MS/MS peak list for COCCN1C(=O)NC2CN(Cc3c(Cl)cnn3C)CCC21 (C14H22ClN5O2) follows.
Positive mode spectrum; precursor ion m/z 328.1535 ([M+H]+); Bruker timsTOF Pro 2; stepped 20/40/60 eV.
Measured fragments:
peak,m/z,intensidade
1,129.0218,1000
2,183.1123,20
3,212.1398,87
4,296.1275,92
5,328.1542,295
